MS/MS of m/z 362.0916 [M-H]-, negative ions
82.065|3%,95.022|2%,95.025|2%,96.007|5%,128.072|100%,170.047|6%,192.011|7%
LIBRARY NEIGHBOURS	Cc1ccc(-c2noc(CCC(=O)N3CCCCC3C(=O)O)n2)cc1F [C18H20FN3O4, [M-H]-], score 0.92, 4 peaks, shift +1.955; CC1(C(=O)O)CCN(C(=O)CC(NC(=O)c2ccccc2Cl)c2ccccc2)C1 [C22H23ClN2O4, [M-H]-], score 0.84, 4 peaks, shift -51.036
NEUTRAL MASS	363.0986
CANDIDATE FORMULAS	C17H18ClN3O4 (+0.8 ppm), C12H18ClF4N3O3 (+4.4 ppm), C9H23FN5O3PS2 (+6.8 ppm), C12H14N9O3P (+8.7 ppm); 110 CHNOPSFCl formulas within 10 ppm
FORMULA	C17H18ClN3O4
FRAGMENTS	128.072 C6H10NO2-
SMILES	O=C(O)C1CCCN(C(=O)CCc2nc(-c3ccc(Cl)cc3)no2)C1
INSTRUMENT	Bruker timsTOF Pro 2
COLLISION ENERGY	60 eV
CCS	199.8
